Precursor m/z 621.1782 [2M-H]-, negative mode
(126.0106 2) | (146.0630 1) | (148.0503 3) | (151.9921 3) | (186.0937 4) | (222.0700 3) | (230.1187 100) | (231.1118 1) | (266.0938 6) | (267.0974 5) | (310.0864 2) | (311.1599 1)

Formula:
C15H18ClNO4
What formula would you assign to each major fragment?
266.0938 C14H17ClNO2-; 230.1187 C14H16NO2-; 186.0937 C12H12NO-; 151.9921 C7H3ClNO-
Annotated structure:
CC1CCC(CCC(=O)Nc2ccc(Cl)c(C(=O)O)c2)O1
Identify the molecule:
2-chloro-5-[3-(5-methyloxolan-2-yl)propanamido]benzoic acid
Which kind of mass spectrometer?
Bruker timsTOF Pro 2
Energy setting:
60 eV
Collision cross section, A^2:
237.1
